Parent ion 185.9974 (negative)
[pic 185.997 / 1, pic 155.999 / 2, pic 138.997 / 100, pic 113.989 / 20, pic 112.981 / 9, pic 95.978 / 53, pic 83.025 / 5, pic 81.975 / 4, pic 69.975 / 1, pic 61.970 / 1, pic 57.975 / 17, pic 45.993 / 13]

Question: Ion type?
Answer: [M-H]-
Question: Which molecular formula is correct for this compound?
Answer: C5H5N3O3S
Question: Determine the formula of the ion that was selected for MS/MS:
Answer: C5H4N3O3S-
Question: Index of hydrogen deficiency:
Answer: 5
Question: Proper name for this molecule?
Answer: Nithiamide
Question: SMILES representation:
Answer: CC(=O)Nc1ncc([N+](=O)[O-])s1
Question: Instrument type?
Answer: Orbitrap ID-X
Question: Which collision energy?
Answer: NCE 30%
